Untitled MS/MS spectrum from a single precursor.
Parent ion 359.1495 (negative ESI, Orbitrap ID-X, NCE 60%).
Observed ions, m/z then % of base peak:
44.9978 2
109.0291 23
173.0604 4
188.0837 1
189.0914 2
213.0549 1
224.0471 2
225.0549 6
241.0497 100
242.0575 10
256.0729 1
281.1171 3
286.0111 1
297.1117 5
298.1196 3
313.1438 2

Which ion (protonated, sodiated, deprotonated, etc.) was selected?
[M+HCOO]-
Seeing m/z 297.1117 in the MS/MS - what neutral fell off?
C2H6O2
Based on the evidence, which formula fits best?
C19H22O4
Compound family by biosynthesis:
Shikimates and Phenylpropanoids; Lignans
Output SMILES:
c12cc(O)c(OC)cc1CC(C)C(C)C2c1ccc(O)c(O)c1
Name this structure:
(+)-(7'S,8S,8'S)-3',4,4'-trihydroxy-5-methoxy-2,7'-cyclolignan
